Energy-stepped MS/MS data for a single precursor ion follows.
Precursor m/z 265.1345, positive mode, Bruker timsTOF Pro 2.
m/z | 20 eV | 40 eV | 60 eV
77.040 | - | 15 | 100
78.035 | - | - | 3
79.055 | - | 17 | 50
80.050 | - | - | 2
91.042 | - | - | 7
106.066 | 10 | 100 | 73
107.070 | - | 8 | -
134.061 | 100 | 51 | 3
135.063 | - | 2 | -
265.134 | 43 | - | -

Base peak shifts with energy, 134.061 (C8H8NO+) first, then 77.040 (C6H5+) at the top of the ramp.
ADDUCT: [M+H-NH3]+
FRAGMENTS: 134.061 C8H8NO+, 106.066 C7H8N+, 79.055 C6H7+, 77.040 C6H5+
FORMULA: C17H19N3O
NAME: N-[(1R,2R)-1-amino-2,3-dihydro-1H-inden-2-yl]-2,6-dimethylpyridine-3-carboxamide
SMILES: Cc1ccc(C(=O)NC2Cc3ccccc3C2N)c(C)n1
